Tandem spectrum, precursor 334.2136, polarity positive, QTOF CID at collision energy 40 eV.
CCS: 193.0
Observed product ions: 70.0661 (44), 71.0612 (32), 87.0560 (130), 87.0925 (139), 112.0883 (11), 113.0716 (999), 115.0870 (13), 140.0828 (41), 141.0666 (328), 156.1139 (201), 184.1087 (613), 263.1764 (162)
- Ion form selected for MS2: [M+H]+
- Label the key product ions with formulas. 263.1764 C15H23N2O2+, 184.1087 C8H14N3O2+, 156.1139 C7H14N3O+, 141.0666 C6H9N2O2+, 113.0716 C5H9N2O+
- Peak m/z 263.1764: C15H23N2O2+
- From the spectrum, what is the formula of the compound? C18H27N3O3
- Structure, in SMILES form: CC1C(=O)NCCN1C(=O)NCCOc1cccc(C(C)(C)C)c1
